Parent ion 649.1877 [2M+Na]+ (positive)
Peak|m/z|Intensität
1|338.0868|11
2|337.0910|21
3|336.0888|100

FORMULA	C14H19NO5S
INSTRUMENT	Bruker timsTOF Pro 2
COLLISION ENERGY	40 eV
CCS	244.6
